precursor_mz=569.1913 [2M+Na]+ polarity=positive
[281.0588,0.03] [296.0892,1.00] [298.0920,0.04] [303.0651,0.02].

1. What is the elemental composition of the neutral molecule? C15H15NO4
2. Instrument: Bruker timsTOF Pro 2
3. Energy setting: stepped 20/40/60 eV
